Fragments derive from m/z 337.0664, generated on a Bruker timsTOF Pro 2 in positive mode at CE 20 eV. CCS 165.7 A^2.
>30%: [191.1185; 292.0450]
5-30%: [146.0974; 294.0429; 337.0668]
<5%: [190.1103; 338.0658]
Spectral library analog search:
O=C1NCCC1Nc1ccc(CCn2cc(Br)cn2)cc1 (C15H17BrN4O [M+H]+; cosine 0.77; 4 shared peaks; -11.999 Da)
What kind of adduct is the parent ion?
[M+H]+
Mass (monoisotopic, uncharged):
336.0586
Candidate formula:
C14H17BrN4O
Peak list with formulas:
292.0450 C13H15BrN3+; 191.1185 C11H15N2O+; 146.0974 C10H12N+
Which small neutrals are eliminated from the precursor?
CH3NO (formamide (or NH3 + CO)) to 292.0450
Detected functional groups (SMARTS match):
amide; aniline nitrogen; benzene ring; pyrazole; aryl bromide
Common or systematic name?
2-({4-[2-(4-bromo-1H-pyrazol-1-yl)ethyl]phenyl}amino)propanamide
Structure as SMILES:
CC(Nc1ccc(CCn2cc(Br)cn2)cc1)C(N)=O
